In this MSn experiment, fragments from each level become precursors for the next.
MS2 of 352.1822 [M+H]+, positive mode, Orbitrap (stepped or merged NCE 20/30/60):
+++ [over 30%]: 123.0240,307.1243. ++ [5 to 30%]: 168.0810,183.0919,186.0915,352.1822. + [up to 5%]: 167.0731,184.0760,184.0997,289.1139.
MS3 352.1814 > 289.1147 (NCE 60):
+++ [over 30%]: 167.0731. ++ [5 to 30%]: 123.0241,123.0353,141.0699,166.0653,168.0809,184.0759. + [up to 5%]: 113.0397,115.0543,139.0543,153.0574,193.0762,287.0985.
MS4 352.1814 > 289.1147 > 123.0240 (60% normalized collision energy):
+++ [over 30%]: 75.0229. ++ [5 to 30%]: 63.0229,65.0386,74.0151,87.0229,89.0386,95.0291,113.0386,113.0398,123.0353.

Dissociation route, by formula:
C21H23FN3O+ -(C2H9NO)-> C19H14FN2+
Q: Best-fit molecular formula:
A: C21H22FN3O
Q: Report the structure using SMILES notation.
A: CN(C)C1CCc2[nH]c3ccc(NC(=O)c4ccc(F)cc4)cc3c2C1
